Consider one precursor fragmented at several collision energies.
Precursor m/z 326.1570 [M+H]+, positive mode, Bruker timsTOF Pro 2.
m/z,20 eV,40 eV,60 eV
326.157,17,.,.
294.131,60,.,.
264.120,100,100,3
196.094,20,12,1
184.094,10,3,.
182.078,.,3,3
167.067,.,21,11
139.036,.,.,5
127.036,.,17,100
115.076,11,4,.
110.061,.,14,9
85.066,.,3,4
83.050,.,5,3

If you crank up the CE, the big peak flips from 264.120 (C15H16F2NO+) to 127.036 (C7H5F2+).
Fragments	294.131 C16H18F2NO2+; 264.120 C15H16F2NO+; 196.094 C11H12F2N+; 184.094 C10H12F2N+; 167.067 C10H9F2+; 127.036 C7H5F2+; 115.076 C6H11O2+; 110.061 C6H8NO+
Formula	C17H21F2NO3
Smiles	COC1(C(=O)N2CCC(c3c(F)cccc3F)C2)CCOCC1
